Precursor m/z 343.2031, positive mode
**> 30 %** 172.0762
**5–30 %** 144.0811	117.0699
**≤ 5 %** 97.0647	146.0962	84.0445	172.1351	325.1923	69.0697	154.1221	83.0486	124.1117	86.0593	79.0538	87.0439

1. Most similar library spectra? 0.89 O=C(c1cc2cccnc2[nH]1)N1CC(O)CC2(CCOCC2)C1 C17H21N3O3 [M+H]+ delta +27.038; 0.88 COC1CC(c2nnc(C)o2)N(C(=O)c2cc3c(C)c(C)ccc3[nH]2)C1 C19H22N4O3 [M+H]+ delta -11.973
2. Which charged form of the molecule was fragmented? [M+H]+
3. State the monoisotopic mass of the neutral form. 342.1943
4. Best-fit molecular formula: C20H26N2O3
5. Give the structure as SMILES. C1N(C(=O)c2cc3c(C)c(C)ccc3[nH]2)CC(C)OC12CCOCC2
6. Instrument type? Bruker timsTOF Pro 2
7. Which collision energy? 40 eV
8. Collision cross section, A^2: 187.8
